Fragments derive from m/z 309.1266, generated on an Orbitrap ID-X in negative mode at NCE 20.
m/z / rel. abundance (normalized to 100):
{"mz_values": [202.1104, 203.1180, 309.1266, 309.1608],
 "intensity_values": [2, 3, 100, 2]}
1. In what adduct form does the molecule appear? [M-H]-
2. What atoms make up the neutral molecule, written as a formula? C15H22N2O3S
3. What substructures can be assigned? amide; aniline nitrogen; sulfonamide; benzene ring
4. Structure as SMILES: CCC(=O)N1CCCc2cc(NS(=O)(=O)C(C)C)ccc21
